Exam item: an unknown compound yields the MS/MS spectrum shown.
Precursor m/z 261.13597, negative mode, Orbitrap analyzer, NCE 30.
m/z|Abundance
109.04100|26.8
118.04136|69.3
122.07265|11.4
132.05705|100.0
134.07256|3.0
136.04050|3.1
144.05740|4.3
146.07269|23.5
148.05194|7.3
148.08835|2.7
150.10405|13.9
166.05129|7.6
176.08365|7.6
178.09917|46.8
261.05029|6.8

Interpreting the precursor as [M-H]- gives M = 261.13597 + 1.0073, i.e. 262.1432 Da.
There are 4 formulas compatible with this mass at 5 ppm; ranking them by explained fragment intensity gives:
C13H18N4O2 +1.0 ppm, 98%
C8H19ClN8 +4.3 ppm, 35%
C10H19FN4O3 -3.3 ppm, 34%
C13H26OS2 +2.8 ppm, 0%
C13H18N4O2 (+1.0 ppm, RDBE 7) gives the best fit to the product ions.
Product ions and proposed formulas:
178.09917 C9H12N3O-, loss of C4H5NO
176.08365 C9H10N3O-, loss of C4H7NO
150.10405 C8H12N3-, loss of C5H5NO2
148.05194 C7H6N3O-, loss of C6H11NO
146.07269 C8H8N3-, loss of C5H9NO2
144.05740 C8H6N3-, loss of C5H11NO2
132.05705 C7H6N3-, loss of C6H11NO2
122.07265 C6H8N3-, loss of C7H9NO2
118.04136 C6H4N3-, loss of C7H13NO2
Structural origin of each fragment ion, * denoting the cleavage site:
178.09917 *Nc1cccnc1N1CCOCC1
176.08365 *c1ncccc1NC(=O)NC1CC1
The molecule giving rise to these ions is O=C(Nc1cccnc1N1CCOCC1)NC1CC1 (C13H18N4O2).
